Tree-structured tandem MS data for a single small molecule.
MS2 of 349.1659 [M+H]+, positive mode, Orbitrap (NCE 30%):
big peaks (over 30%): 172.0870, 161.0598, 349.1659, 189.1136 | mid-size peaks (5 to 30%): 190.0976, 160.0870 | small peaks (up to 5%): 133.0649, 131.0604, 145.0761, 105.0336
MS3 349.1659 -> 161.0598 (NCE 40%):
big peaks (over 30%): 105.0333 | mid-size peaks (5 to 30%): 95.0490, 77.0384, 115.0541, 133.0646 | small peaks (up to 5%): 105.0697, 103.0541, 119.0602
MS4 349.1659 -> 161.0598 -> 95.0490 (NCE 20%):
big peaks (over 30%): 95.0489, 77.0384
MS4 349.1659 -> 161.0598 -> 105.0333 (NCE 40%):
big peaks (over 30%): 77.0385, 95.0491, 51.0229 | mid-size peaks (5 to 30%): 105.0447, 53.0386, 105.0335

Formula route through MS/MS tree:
C20H21N4O2+ -(C10H12N4)-> C10H9O2+ -(C3H4O)-> C7H5O+
{"formula": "C20H20N4O2", "smiles": "O=C(CCC(=O)c1ccccc1)NCc1cccnc1-c1cnn(C)c1"}
